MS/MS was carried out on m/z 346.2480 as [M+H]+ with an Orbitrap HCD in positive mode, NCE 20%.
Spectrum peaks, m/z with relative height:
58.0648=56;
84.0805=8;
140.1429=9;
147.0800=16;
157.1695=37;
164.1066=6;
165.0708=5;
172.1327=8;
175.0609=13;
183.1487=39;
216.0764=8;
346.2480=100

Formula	C20H31N3O2
Smiles	CC1(C)CC(NC(=O)NC2CCCOc3ccccc32)CC(C)(C)N1
